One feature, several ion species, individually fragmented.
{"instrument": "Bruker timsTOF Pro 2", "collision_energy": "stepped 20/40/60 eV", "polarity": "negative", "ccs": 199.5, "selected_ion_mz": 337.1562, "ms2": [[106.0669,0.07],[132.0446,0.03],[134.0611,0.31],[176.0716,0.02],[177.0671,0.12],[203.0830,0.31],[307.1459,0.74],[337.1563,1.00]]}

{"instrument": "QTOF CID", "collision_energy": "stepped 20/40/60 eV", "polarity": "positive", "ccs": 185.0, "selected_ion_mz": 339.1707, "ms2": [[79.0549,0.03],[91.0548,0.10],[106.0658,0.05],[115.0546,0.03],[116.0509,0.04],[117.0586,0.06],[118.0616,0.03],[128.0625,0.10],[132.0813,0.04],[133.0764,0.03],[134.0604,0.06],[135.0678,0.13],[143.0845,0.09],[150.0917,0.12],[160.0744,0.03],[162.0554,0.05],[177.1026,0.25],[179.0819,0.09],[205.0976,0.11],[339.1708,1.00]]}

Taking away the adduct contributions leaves 338.1635 from 337.1562 as [M-H]-, 338.1634 from 339.1707 as [M+H]+.
formula: C20H22N2O3
fragments: from the [M+H]+ precursor, 205.0976 C11H13N2O2+, 177.1026 C10H13N2O+, 135.0678 C8H9NO+, 128.0625 C10H8+, 91.0548 C7H7+
smiles: O=C(NC1CC(CO)(c2ccccc2)C1)c1cc(C2CC2)[nH]c(=O)c1
